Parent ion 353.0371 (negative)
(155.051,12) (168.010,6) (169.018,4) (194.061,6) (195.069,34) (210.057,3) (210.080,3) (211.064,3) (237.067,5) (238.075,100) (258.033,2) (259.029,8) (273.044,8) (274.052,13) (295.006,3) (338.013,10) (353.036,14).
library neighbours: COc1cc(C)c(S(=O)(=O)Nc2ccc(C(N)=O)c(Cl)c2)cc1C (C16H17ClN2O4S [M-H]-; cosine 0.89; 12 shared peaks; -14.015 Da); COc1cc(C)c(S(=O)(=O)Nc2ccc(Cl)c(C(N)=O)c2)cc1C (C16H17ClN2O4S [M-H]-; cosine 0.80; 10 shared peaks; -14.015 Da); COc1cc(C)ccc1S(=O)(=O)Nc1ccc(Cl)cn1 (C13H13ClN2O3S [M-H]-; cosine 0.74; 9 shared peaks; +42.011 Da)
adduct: [M-H]-
formula: C15H15ClN2O4S
fragments: 338.013 C14H11ClN2O4S-, 295.006 C13H10ClNO3S-, 274.052 C14H12NO3S-, 169.018 C7H6ClN2O-
smiles: COc1ccc(S(=O)(=O)Nc2ccc(C(N)=O)c(Cl)c2)c(C)c1
instrument: Bruker timsTOF Pro 2
collision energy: 40 eV
ccs: 179.7
